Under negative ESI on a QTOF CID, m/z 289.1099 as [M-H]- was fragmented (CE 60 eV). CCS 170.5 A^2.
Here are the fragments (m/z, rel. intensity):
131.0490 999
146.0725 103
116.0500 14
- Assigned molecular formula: C17H14N4O
- Fragment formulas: 146.0725 C8H8N3-
- Proposed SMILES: Cn1c(NC(=O)c2cccc3cc[nH]c23)nc2ccccc21
- Give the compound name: N-(1-methyl-1H-1,3-benzodiazol-2-yl)-1H-indole-7-carboxamide
